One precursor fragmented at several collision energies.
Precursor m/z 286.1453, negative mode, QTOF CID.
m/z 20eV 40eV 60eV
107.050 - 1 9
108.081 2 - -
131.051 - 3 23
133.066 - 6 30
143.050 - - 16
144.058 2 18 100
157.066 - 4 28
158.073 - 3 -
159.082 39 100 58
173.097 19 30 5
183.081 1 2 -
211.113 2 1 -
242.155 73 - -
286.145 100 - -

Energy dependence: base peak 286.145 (C17H20NO3-) at low CE -> 144.058 (C10H8O-) at high CE.
Adduct: [M-H]-
Formula: C17H21NO3
Smiles: Cc1c(CN(C)C(C(=O)O)C2CC2)oc2c(C)cccc12
